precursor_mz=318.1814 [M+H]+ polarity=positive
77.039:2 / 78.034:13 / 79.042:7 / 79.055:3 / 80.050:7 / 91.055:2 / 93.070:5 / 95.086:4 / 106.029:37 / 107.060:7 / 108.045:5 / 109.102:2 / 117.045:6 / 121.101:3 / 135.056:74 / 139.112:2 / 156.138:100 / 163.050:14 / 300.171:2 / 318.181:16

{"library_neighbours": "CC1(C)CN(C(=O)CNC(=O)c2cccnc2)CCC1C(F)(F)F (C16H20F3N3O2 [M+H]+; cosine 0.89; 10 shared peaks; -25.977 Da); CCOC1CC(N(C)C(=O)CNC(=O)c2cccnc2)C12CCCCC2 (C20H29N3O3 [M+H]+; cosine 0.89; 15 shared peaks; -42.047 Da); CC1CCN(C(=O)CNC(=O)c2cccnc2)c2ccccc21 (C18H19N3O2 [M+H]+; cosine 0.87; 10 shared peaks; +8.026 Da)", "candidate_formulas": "C17H23N3O3 (+0.6 ppm), C11H24N7O2P (+3.8 ppm), C15H20FN7 (-7.2 ppm); 22 CHNOPSFCl formulas within 10 ppm", "formula": "C17H23N3O3", "fragments": "163.050 C8H7N2O2+, 156.138 C9H18NO+, 135.056 C7H7N2O+, 107.060 C6H7N2+, 106.029 C6H4NO+, 80.050 C5H6N+, 79.042 C5H5N+, 78.034 C5H4N+", "smiles": "O=C(NCC(=O)N1CCCC1C1CCOCC1)c1cccnc1", "name": "N-{2-[2-(oxan-4-yl)pyrrolidin-1-yl]-2-oxoethyl}pyridine-3-carboxamide", "instrument": "Bruker timsTOF Pro 2", "collision_energy": "stepped 20/40/60 eV", "ccs": "190.5"}
